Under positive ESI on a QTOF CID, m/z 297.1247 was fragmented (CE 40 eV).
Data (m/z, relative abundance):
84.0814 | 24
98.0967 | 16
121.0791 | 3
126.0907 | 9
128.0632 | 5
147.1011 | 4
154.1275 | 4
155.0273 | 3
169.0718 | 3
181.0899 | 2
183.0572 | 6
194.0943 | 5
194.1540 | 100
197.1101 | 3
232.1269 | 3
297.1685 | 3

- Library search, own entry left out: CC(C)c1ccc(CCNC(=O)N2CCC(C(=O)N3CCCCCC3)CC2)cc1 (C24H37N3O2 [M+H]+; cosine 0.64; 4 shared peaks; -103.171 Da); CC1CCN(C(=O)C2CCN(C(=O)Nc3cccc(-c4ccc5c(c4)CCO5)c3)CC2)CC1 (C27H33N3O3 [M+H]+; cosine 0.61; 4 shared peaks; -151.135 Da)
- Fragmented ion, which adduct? [M+Na]+
- Exact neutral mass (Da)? 274.1351
- What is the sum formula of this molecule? C12H22N2O3S
- Best-matching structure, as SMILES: NS(=O)(=O)CC1CCCN1C(=O)C1CCCCC1
